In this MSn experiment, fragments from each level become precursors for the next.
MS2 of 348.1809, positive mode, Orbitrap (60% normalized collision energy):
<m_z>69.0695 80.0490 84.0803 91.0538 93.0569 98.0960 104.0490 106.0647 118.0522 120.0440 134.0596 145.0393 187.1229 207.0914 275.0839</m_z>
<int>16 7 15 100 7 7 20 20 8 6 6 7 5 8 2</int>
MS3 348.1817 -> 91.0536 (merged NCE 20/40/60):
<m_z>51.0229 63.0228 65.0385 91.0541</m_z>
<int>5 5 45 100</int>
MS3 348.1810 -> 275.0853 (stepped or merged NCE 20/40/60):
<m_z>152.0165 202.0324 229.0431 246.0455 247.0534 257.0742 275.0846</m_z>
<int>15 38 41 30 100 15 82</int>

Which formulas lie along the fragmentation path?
C20H22N5O+ -(C13H15N5O)-> C7H7+
Q: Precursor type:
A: [M+H]+
Q: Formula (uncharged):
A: C20H21N5O
Q: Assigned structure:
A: O=C(c1nnn(Cc2ccccc2)c1-c1ccncc1)N1CCCCC1
